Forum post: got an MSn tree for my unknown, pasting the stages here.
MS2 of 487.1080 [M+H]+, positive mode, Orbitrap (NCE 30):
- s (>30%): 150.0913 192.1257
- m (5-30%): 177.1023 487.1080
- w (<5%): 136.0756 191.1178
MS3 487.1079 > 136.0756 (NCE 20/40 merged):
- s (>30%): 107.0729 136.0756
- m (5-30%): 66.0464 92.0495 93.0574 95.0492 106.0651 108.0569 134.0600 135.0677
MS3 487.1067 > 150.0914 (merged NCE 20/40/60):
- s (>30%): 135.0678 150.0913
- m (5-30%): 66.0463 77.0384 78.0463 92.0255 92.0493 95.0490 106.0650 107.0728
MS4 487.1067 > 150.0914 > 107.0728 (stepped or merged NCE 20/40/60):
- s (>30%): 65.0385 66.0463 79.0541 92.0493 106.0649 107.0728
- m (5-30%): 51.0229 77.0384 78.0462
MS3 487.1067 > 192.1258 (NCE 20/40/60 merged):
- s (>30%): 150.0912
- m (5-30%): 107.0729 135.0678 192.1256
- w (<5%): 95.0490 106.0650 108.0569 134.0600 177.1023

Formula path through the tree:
C20H22F3N4O3S2+ -(C12H12F3N3O2S2)-> C8H10NO+
C20H22F3N4O3S2+ -(C11H10F3N3O2S2)-> C9H12NO+ -(C2H3O)-> C7H9N+
C20H22F3N4O3S2+ -(C9H6F3N2O2S2)-> C11H16N2O+
Q: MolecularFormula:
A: C20H21F3N4O3S2
Q: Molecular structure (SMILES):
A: COc1cccc(N2CCN(S(=O)(=O)c3cc(-c4cc(C(F)(F)F)[nH]n4)sc3C)CC2)c1
Q: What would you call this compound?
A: 1-(3-METHOXYPHENYL)-4-({2-METHYL-5-[5-(TRIFLUOROMETHYL)-1H-PYRAZOL-3-YL]THIOPHEN-3-YL}SULFONYL)PIPERAZINE
